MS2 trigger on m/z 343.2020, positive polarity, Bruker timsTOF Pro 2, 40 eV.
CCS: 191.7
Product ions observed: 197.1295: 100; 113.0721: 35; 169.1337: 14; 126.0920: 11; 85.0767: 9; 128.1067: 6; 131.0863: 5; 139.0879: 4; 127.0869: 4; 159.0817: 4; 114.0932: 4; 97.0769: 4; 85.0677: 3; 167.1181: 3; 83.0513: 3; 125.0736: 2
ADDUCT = [M+H]+
FORMULA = C20H26N2O3
SMILES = O=C1C(N2CC=C(c3ccc(O)cc3)CC2)CCN1C1CCOCC1
